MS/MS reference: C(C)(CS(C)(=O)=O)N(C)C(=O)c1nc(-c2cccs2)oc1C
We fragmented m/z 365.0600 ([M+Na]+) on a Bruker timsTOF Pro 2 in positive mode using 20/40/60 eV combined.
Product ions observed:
365.0608	999
263.0858	736
192.0117	279
164.0179	85
150.0018	65
122.0059	219
Ion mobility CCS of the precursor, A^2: 179.7
